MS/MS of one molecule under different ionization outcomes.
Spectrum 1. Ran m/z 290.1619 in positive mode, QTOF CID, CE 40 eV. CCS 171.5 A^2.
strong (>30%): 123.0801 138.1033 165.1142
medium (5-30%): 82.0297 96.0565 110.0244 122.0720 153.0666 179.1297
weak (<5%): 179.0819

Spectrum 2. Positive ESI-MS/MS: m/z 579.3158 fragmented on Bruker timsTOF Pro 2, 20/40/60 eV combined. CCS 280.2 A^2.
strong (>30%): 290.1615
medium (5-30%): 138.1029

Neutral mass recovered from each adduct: 289.1546 from 290.1619 as [M+H]+; 289.1543 from 579.3158 as [2M+H]+.
FORMULA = C14H19N5O2
FRAGMENTS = from the [M+H]+ precursor, 165.1142 C8H13N4+, 138.1033 C7H12N3+, 122.0720 C6H8N3+, 96.0565 C4H6N3+, 82.0297 C4H4NO+
SMILES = Cc1cc(C(=O)N2CCn3c(C(C)C)nnc3C2C)on1
NAME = 3-methyl-5-[8-methyl-3-(propan-2-yl)-5H,6H,7H,8H-[1,2,4]triazolo[4,3-a]pyrazine-7-carbonyl]-1,2-oxazole
